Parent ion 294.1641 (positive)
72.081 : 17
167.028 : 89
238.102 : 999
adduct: [M+H]+
formula: C15H23N3OS
smiles: c1(CNC(=O)N2CCCC2)ccnc(SC(C)(C)C)c1
instrument: Bruker timsTOF Pro 2
collision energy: 20 eV
ccs: 172.7
